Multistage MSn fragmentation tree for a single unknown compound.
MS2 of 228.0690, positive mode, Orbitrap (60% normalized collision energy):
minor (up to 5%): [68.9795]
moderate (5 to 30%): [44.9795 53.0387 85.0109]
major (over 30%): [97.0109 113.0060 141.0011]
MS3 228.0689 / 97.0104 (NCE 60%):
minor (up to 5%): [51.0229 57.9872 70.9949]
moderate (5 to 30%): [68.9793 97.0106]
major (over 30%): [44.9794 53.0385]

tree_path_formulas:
C10H14NO3S+, minus C5H9NO3 gives C5H5S+
adduct: [M+H]+
formula: C10H13NO3S
smiles: C1CN(Cc2ccc(C(=O)O)s2)CCO1
name: 5-(morpholin-4-ylmethyl)thiophene-2-carboxylic acid
